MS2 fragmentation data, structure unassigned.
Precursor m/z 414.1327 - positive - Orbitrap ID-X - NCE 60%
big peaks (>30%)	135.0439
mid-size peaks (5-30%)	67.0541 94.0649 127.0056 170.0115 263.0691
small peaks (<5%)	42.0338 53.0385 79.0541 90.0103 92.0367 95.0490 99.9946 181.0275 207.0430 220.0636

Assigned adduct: [M+H]+. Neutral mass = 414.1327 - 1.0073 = 413.1254 Da.
Elemental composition C20H20ClN5O3 (-0.1 ppm, RDBE 13), picked from 88 formulas within 5 ppm.
Candidate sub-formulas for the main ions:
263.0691 C12H12ClN4O+, loss of C8H9NO2
135.0439 C8H7O2+, loss of C12H14ClN5O; methylenedioxybenzyl or methoxybenzoyl
94.0649 C6H8N+, loss of C14H13ClN4O3
79.0541 C6H7+, loss of C14H14ClN5O3
67.0541 C5H7+, loss of C15H14ClN5O3
Fragment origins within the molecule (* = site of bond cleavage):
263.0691 *C(=O)C1CCCN(c2nnc3c(Cl)cccn23)C1
135.0439 *Cc1ccc2c(c1)OCO2
Conclusion: N-[(2H-1,3-BENZODIOXOL-5-YL)METHYL]-1-{8-CHLORO-[1,2,4]TRIAZOLO[4,3-A]PYRIDIN-3-YL}PIPERIDINE-3-CARBOXAMIDE, C20H20ClN5O3, O=C(NCc1ccc2c(c1)OCO2)C1CCCN(c2nnc3c(Cl)cccn23)C1.
